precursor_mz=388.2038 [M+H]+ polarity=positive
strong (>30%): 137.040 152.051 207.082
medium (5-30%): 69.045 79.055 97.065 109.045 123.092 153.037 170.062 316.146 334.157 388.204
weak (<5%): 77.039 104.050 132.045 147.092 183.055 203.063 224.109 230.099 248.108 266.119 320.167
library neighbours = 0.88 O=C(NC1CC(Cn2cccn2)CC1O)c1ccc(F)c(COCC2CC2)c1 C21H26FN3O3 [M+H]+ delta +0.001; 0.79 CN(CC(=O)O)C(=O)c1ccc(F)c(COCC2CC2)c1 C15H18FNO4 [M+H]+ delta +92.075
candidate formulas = C21H26FN3O3 (+1.8 ppm), C13H30FN5O5S (+3.5 ppm), C29H25N (-5.6 ppm), C19H25F4N3O (+8.1 ppm), C11H30ClN9O2S (+8.7 ppm); 73 CHNOPSFCl formulas within 10 ppm
formula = C21H26FN3O3
diagnostic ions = 109.045 = fluorobenzyl
groups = amide, alcohol, benzene ring, imidazole, aryl fluoride
smiles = O=C(NC1CC(Cn2ccnc2)CC1O)c1ccc(F)c(COCC2CC2)c1
instrument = Bruker timsTOF Pro 2
collision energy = 40 eV
ccs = 198.9
